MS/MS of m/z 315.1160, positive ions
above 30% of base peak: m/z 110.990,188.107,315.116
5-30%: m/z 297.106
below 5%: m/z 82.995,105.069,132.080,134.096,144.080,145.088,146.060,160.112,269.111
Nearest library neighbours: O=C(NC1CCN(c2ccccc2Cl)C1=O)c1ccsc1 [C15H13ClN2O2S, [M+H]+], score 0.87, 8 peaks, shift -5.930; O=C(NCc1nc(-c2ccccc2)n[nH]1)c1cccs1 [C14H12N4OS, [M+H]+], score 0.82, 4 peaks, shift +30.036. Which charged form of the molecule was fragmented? [M+H]+. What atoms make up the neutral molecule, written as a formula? C17H18N2O2S. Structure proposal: Cc1cc(C)cc(N2CCC(NC(=O)c3cccs3)C2=O)c1. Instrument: Orbitrap ID-X. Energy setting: stepped or merged NCE 20/30/60.
